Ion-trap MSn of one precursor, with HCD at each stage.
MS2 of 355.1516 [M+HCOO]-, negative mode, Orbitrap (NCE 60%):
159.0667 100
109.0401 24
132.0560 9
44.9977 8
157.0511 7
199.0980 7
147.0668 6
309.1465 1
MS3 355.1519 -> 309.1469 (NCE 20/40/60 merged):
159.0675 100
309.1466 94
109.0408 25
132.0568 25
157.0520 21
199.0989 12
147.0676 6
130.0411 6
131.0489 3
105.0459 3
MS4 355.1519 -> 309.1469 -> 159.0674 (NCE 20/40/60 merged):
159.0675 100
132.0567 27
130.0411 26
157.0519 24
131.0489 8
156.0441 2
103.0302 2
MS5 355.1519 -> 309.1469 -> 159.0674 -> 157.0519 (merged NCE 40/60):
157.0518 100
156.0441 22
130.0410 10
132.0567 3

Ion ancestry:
C17H19N6O3- -(CH2O2)-> C16H17N6O- -(C8H10N2O)-> C8H7N4- -(H2)-> C8H5N4-
Formula: C16H18N6O
Smiles: Cc1ccc(=O)n(CC2CN(c3ncnc4cc(C)[nH]c34)C2)n1
